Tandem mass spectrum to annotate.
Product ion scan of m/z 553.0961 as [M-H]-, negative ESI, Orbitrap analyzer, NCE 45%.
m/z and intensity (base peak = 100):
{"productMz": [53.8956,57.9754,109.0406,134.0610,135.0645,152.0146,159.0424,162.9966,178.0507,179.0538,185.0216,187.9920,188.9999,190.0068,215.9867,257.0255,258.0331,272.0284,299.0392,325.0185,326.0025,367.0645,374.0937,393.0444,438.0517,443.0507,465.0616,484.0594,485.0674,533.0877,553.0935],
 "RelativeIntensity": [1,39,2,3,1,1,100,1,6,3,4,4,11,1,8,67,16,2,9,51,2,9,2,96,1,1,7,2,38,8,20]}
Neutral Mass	554.1036
Precursor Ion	C27H17F4N4O3S-
Fragments	533.0877 C27H16F3N4O3S-; 299.0392 C17H7N4S-; 215.9867 C9H2N3O2S-; 187.9920 C8H2N3OS-; 185.0216 C9H4F3O-; 159.0424 C8H6F3-; 134.0610 C8H8NO-
Neutral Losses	FH (hydrogen fluoride) to 533.0877
Formula	C27H18F4N4O3S
Rdbe	19
Class	Organooxygen compounds / Ethers
Groups	amide, nitrile, benzene ring, thiazole, trifluoromethyl, aryl fluoride
Smiles	c1(C#N)c(Oc2ccc(F)c(NC(=O)Cc3cccc(C(F)(F)F)c3)c2)ccc2nc(NC(=O)C3CC3)sc12
